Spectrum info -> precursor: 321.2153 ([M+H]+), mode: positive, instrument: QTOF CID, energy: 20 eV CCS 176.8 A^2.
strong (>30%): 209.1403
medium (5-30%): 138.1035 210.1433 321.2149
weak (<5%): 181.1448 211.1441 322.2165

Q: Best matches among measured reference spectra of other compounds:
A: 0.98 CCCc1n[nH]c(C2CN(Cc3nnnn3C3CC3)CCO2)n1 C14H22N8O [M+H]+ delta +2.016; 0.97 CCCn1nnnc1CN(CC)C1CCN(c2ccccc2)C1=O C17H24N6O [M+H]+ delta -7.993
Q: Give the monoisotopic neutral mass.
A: 320.2073
Q: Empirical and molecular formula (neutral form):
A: C14H24N8O
Q: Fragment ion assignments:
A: 209.1403 C10H17N4O+; 138.1035 C7H12N3+
Q: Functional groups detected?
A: tertiary amine, morpholine
Q: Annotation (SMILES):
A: CCCc1n[nH]c(C2CN(Cc3nnnn3CCC)CCO2)n1
Q: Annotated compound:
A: 4-[(1-propyl-1H-1,2,3,4-tetrazol-5-yl)methyl]-2-(3-propyl-1H-1,2,4-triazol-5-yl)morpholine
